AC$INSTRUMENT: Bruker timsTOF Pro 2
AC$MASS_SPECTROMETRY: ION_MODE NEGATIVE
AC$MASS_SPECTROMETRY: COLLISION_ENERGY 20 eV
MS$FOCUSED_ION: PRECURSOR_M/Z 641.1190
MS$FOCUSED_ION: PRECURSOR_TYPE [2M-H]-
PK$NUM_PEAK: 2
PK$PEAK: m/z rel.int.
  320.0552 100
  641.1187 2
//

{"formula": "C13H12ClN5O3", "fragments": "320.0552 C13H11ClN5O3-"}
